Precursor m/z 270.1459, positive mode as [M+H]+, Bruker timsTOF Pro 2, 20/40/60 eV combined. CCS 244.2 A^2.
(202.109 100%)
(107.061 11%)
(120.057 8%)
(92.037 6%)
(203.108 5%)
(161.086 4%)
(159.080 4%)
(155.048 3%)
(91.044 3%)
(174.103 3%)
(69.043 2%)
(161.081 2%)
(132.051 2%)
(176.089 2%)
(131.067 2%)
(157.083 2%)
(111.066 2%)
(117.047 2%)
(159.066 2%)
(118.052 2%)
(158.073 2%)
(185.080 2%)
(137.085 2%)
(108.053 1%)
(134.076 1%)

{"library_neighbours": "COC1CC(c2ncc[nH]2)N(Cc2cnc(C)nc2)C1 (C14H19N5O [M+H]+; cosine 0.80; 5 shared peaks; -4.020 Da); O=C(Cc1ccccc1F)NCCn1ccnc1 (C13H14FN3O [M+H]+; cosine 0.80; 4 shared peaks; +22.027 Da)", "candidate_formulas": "C9H20FN3O5 (-0.3 ppm), C13H15N7 (-1.0 ppm), C10H24NO5P (-2.2 ppm), C7H20ClN7O2 (+7.1 ppm); 16 CHNOPSFCl formulas within 10 ppm", "formula": "C13H15N7", "precursor_ion": "C13H16N7+", "fragments": "202.109 C10H12N5+, 120.057 C6H6N3+, 107.061 C6H7N2+, 92.037 C5H4N2+", "groups": "imidazole, pyrazole", "smiles": "Cc1ccn(-c2ccc(NCCn3ccnc3)nn2)n1", "name": "N-[2-(1H-imidazol-1-yl)ethyl]-6-(3-methyl-1H-pyrazol-1-yl)pyridazin-3-amine"}
